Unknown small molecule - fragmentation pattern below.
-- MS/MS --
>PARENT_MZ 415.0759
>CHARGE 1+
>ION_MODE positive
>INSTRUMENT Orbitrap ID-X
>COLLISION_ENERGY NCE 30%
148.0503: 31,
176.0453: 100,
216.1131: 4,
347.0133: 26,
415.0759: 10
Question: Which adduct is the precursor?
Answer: [M+H]+
Question: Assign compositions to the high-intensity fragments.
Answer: 347.0133 C14H12BrN4O2+; 216.1131 C12H14N3O+; 176.0453 C8H6N3O2+; 148.0503 C7H6N3O+
Question: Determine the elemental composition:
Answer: C19H19BrN4O2
Question: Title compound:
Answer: N-(4-BROMOPHENYL)-2-{3-CYCLOPENTYL-2-OXO-1H,2H,3H-IMIDAZO[4,5-B]PYRIDIN-1-YL}ACETAMIDE
Question: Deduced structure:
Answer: O=C(Cn1c(=O)n(C2CCCC2)c2ncccc21)Nc1ccc(Br)cc1
